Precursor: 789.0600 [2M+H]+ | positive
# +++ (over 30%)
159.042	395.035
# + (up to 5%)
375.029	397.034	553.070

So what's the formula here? C14H13F3N2O4S2
Which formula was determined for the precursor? C28H27F6N4O8S4+
Top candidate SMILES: c1(C(F)(F)F)cccc(CNS(=O)(=O)c2cccc(S(N)(=O)=O)c2)c1
Assigned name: N1-{[3-(trifluoromethyl)phenyl]methyl}benzene-1,3-disulfonamide
Which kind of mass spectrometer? Bruker timsTOF Pro 2
Collision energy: 20 eV
Collision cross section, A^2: 236.9
